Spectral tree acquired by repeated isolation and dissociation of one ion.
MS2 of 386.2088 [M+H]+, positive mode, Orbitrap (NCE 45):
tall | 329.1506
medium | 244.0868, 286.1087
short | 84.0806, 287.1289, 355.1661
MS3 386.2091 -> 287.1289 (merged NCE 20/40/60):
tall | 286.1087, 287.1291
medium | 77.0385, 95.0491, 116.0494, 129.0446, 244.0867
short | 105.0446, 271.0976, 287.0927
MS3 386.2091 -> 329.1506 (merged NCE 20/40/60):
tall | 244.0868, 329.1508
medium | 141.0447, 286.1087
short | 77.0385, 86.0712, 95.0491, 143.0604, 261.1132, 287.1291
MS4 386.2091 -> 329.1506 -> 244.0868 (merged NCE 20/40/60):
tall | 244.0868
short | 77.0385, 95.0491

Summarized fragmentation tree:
C22H24N7+ -(C3H7N)-> C19H17N6+
Q: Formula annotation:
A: C22H23N7
Q: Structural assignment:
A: CN1CCN(c2nc(Nc3ccccc3)c3cnn(-c4ccccc4)c3n2)CC1
